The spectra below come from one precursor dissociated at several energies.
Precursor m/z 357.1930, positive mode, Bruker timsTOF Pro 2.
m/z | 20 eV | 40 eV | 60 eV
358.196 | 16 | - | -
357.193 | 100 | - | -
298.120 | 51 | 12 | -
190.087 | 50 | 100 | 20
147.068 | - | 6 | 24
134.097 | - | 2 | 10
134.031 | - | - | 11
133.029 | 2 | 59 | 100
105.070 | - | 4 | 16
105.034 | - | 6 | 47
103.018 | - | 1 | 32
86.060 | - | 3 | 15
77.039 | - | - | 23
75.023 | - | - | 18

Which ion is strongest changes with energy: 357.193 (C19H25N4O3+) at the low end, 133.029 (C8H5O2+) at the high end.
Question: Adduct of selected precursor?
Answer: [M+H]+
Question: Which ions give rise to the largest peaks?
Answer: 298.120 C16H16N3O3+, 190.087 C11H12NO2+, 134.097 C9H12N+, 133.029 C8H5O2+, 105.034 C7H5O+, 103.018 C7H3O+, 86.060 C4H8NO+, 77.039 C6H5+
Question: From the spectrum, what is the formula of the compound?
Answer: C19H24N4O3
Question: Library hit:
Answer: N-ethyl-N-methyl-3-[4-(3-methyl-1,2,4-oxadiazol-5-yl)piperidine-1-carbonyl]benzamide
Question: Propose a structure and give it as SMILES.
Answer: CCN(C)C(=O)c1cccc(C(=O)N2CCC(c3nc(C)no3)CC2)c1
